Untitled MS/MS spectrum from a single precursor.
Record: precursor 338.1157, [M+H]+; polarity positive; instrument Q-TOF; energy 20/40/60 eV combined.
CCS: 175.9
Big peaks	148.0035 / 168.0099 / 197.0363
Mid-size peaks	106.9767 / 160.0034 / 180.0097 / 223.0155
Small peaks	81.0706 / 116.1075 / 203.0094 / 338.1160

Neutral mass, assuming [M+H]+: 338.1157 - 1.0073 = 337.1084 Da.
Accurate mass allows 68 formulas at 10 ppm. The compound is C13H18F3N3O2S (+3.7 ppm, 5 rings plus double bonds).
Product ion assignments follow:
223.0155 C7H6F3N2OS+, loss of C6H13NO
197.0363 C6H8F3N2S+, loss of C7H11NO2
180.0097 C6H5F3NS+, loss of C7H14N2O2
168.0099 C5H5F3NS+, loss of C8H14N2O2
Fragmentation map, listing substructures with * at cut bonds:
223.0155 *C(=O)NCCc1nc(C(F)(F)F)cs1
197.0363 *NCCc1nc(C(F)(F)F)cs1
180.0097 *CCc1nc(C(F)(F)F)cs1
168.0099 *Cc1nc(C(F)(F)F)cs1
Annotated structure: 1-(4-hydroxycyclohexyl)-3-{2-[4-(trifluoromethyl)-1,3-thiazol-2-yl]ethyl}urea (C13H18F3N3O2S), O=C(NCCc1nc(C(F)(F)F)cs1)NC1CCC(O)CC1
